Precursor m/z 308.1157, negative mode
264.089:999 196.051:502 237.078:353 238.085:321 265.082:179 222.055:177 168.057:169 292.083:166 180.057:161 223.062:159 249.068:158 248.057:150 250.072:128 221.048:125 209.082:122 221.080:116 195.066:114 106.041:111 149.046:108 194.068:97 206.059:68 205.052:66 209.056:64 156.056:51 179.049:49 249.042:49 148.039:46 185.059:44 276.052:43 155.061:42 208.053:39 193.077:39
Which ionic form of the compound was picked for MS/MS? [M-H]-
Write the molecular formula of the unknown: C16H15N5O2
Give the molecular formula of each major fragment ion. 292.083 C15H10N5O2-, 264.089 C14H10N5O-, 237.078 C13H9N4O-
Proposed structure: Cc1noc2ncnc(Nc3ccc4c(c3)CCC(=O)N4C)c12
Instrument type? Bruker timsTOF Pro 2
Collision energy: 60 eV
Collision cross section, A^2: 176.5
